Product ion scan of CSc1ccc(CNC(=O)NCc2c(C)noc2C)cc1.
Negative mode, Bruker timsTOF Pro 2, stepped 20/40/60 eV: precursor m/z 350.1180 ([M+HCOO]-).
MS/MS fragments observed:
[
peak 96.046 3 (C5H6NO-)
peak 136.022 6 (C7H6NS-)
peak 195.060 55 (C9H11N2OS-)
peak 304.112 100 (C15H18N3O2S-)
peak 350.119 2
]
Ion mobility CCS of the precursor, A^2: 253.7
